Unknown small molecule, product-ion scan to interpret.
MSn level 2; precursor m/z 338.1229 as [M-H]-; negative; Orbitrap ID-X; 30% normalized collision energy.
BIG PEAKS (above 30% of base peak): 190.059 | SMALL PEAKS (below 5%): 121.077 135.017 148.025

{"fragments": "190.059 C7H7F3N3-, 148.025 C5H3F3N2-, 135.017 C4H2F3N2-", "formula": "C15H16F3N5O", "rdbe": "9", "smiles": "Cc1cc(NC(=O)N2CCn3nc(C(F)(F)F)cc3C2)cc(C)n1"}
